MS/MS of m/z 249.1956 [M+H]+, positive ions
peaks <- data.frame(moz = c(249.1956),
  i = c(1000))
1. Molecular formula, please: C15H24N2O
2. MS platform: Orbitrap ID-X
3. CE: 20% (normalized)
